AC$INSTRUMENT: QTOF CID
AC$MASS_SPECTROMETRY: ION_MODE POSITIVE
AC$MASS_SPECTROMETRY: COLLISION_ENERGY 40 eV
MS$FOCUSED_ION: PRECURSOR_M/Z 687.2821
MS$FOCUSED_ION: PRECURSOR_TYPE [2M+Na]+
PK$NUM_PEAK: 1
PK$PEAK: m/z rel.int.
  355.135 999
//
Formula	C14H19F3N4O2
Precursor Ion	C28H38F6N8NaO4+
